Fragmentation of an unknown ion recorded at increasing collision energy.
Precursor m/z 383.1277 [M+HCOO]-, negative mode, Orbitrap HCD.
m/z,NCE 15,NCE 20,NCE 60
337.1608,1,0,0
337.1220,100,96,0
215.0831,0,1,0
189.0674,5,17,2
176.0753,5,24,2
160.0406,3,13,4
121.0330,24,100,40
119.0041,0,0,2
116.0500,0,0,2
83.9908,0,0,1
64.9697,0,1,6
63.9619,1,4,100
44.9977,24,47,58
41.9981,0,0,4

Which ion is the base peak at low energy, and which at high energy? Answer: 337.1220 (C16H21N2O4S-) and 63.9619 (O2S-), respectively.
1. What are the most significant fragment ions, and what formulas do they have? 337.1220 C16H21N2O4S-, 189.0674 C10H9N2O2-, 176.0753 C7H14NO2S-, 160.0406 C9H6NO2-, 121.0330 C4H9O2S-, 63.9619 O2S-
2. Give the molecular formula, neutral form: C16H22N2O4S
3. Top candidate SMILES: CC(C)CS(=O)(=O)C1CN(C(=O)CNC(=O)c2ccccc2)C1
